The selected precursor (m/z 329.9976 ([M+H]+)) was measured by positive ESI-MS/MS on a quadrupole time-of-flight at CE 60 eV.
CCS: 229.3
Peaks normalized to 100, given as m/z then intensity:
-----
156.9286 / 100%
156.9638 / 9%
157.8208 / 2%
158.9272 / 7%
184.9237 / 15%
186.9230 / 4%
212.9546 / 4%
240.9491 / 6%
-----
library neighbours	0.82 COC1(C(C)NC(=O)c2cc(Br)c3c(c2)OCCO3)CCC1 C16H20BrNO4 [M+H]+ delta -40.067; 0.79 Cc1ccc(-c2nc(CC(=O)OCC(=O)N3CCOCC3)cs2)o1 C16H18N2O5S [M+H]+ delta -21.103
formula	C12H12BrNO5
fragments	240.9491 C9H6BrO3+, 212.9546 C8H6BrO2+, 184.9237 C6H2BrO2+, 156.9638 C6H6Br+, 156.9286 C5H2BrO+
smiles	CC(NC(=O)c1cc(Br)c2c(c1)OCCO2)C(=O)O
